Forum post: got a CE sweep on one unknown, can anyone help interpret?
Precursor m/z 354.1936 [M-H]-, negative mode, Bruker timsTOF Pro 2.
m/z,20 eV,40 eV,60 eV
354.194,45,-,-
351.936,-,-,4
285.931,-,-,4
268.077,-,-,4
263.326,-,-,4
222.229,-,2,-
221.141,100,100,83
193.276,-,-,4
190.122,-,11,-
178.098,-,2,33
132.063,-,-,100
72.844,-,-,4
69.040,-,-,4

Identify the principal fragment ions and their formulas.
221.141 C11H17N4O-; 178.098 C9H12N3O-
Empirical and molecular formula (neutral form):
C19H25N5O2
Proposed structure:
COCc1n[nH]c(C2CN(C(=O)c3cc[nH]c3C3CC3)CC2C2CC2)n1
